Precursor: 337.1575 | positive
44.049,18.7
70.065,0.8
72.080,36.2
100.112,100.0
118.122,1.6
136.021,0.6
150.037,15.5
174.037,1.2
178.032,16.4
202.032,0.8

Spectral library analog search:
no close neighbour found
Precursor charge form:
[M+H]+
Candidate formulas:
C16H26ClFO4 (-0.4 ppm), C17H24N2O3S (-1.6 ppm), C12H24F4N2O2S (+2.3 ppm), C15H18F2N6O (-2.4 ppm); 24 CHNOPSFCl formulas within 5 ppm
Which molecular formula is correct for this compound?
C17H24N2O3S
Major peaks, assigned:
178.032 C9H8NOS+, 150.037 C8H8NS+, 100.112 C6H14N+, 72.080 C4H10N+, 44.049 C2H6N+
Moieties:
ester, lactam, tertiary amine, thioether, benzene ring
Canonical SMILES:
C(C)N(CC)CCOC(=O)CC1(C)Sc2ccccc2NC1=O
Instrument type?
Orbitrap ID-X
Energy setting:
NCE 60
